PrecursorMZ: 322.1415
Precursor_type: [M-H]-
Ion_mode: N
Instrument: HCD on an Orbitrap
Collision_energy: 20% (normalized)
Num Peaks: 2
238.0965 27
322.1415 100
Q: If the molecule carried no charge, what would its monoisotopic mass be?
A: 323.1495
Q: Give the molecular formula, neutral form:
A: C16H17N7O
Q: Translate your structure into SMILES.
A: O=C1NCCC1n1cc(Nc2nccn3nc(C4CC4)cc23)cn1
